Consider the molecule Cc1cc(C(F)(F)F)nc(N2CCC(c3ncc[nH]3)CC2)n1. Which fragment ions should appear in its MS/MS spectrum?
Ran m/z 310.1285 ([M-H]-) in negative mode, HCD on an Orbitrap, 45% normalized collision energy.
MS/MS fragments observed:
**30-100%** 121.0768,176.0438
**5-30%** 106.0407
**0-5%** 106.0535,133.0768,310.1283
